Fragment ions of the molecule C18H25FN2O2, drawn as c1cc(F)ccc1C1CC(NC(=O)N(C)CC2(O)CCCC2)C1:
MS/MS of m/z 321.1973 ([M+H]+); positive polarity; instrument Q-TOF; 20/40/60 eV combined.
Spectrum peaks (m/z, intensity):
Intense: 303.1871 [C18H24FN2O+] 112.1128 [C7H14N+]. Moderate: 109.0456 [C7H6F+] 81.0708 [C6H9+] 149.0768 [C10H10F+] 79.0551 130.1232 [C7H16NO+]. Faint: 134.0529 [C9H7F+].
